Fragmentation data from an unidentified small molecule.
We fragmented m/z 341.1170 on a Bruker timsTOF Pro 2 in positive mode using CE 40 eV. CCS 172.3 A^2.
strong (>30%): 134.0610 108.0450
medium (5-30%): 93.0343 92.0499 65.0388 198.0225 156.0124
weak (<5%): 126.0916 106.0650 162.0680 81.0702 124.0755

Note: [M+H]+ assumed; M = 341.1170 - 1.0073 = 340.1097 Da.
Even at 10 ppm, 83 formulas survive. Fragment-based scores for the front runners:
C13H14F2N6O3 +0.5 ppm, 100%
C15H20N2O5S +1.3 ppm, 100%
C17H17N4O2P +2.4 ppm, 100%
C16H22ClN2O2P -3.0 ppm, 100%
C16H13FN6O2 +3.9 ppm, 100%
Tied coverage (C15H20N2O5S / C13H14F2N6O3). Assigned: C15H20N2O5S | +1.3 ppm | RDBE 7
Explained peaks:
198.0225 C8H8NO3S+, loss of C7H13NO2
156.0124 C6H6NO2S+, loss of C9H15NO3
134.0610 C8H8NO+, loss of C7H13NO4S
126.0916 C7H12NO+, loss of C8H9NO4S
108.0450 C6H6NO+, loss of C9H15NO4S
93.0343 C6H5O+, loss of C9H16N2O4S
92.0499 C6H6N+, loss of C9H15NO5S
65.0388 C5H5+, loss of C10H16N2O5S
With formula C15H20N2O5S, the structure that explains the spectrum is O=C(C)Nc1ccc(S(=O)(=O)N2CCCC2CCC(=O)O)cc1.
